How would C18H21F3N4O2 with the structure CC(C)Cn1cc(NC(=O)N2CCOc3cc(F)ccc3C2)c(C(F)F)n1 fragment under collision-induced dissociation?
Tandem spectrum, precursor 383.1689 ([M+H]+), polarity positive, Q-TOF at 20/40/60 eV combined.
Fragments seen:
mz = np.array([136.0514,140.0261,163.0622,196.0889,219.1250,239.1312,343.1573,363.1634])
relInt = np.array([0.154,0.334,0.189,0.167,0.295,0.896,0.227,1.000])
CCS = 186.5
